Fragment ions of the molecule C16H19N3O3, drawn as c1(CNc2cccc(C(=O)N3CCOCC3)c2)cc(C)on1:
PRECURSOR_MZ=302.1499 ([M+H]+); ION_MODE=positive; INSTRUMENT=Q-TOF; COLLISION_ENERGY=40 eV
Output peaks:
{92.0498, 25}|{93.0573, 11}|{96.0447, 7}|{97.0524, 9}|{104.0500, 14}|{105.0572, 8}
{106.0655, 17}|{118.0662, 8}|{120.0450, 8}|{132.0450, 46}|{134.0606, 22}|{143.0614, 22}
{144.0688, 72}|{159.0922, 32}|{169.0763, 16}|{172.0638, 100}|{187.0874, 30}|{205.0979, 9}
{215.0824, 67}|{219.1137, 59}
Collision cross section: 168.5
